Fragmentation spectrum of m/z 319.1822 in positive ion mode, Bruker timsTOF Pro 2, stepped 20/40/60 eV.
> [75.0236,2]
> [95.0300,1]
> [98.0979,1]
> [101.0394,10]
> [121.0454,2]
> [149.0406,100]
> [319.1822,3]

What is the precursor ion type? [M+H]+. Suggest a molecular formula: C18H23FN2O2. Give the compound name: 1-(4-{[(5-fluoro-1-benzofuran-2-yl)methyl]amino}-3-methylpiperidin-1-yl)propan-1-one. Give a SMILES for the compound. CCC(=O)N1CCC(NCc2cc3cc(F)ccc3o2)C(C)C1.
